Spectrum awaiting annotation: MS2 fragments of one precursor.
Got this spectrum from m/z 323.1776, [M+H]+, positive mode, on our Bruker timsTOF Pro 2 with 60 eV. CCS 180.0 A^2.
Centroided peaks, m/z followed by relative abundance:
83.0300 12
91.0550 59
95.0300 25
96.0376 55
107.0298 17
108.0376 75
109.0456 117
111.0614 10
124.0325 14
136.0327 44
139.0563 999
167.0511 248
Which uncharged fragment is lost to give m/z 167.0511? C8H16N2O
Structurally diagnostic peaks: 109.0456 = fluorobenzyl
Anyone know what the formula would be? C17H23FN2O3
How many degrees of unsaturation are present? 7
Structure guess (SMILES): CCNC(=O)C1CCCN(Cc2ccc(C(=O)OC)cc2F)C1
